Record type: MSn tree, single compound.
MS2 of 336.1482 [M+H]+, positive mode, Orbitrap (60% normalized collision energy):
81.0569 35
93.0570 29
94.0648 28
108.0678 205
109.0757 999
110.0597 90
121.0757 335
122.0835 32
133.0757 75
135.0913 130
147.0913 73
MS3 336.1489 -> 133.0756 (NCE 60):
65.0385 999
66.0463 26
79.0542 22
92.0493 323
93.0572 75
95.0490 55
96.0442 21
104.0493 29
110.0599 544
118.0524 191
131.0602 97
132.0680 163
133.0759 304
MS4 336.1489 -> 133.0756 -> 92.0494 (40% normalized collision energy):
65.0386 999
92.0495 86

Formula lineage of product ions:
C15H22N5O2S+ -(C7H13N3O2S)-> C8H9N2+ -(C2H3N)-> C6H6N+
Proposed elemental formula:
C15H21N5O2S
Any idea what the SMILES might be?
Cc1ccnc(N2CCN(S(=O)(=O)c3c(C)cnn3C)CC2)c1
